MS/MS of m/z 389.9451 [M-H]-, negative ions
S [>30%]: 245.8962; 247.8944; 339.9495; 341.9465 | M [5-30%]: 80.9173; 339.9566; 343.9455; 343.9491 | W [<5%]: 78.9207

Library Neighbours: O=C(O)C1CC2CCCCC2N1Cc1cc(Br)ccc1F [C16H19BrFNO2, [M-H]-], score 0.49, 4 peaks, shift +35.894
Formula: C13H9BrClF2N3O2
Diagnostic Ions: 78.9207 = bromide
Smiles: Cc1cnc(C(=O)Nc2cc(Cl)cc(Br)c2OC(F)F)cn1
Instrument: Bruker timsTOF Pro 2
Collision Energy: 40 eV
Ccs: 172.8
